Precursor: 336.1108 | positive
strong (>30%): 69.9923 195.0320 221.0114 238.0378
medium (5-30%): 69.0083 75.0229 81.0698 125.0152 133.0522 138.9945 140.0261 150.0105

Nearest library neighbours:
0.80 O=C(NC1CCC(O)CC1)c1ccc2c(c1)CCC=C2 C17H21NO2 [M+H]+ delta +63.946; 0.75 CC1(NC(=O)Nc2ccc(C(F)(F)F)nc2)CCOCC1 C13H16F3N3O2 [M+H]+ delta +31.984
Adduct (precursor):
[M+H]+
So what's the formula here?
C16H18ClN3O3
Precursor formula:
C16H19ClN3O3+
What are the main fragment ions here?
238.0378 C10H9ClN3O2+, 221.0114 C10H6ClN2O2+, 195.0320 C9H8ClN2O+
Write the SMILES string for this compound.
O=C(Nc1cc(-c2cccc(Cl)c2)on1)NC1CCC(O)CC1
MS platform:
Orbitrap ID-X, MSn scans merged into one pseudo-MS2
CE:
merged NCE 20/30/40/60
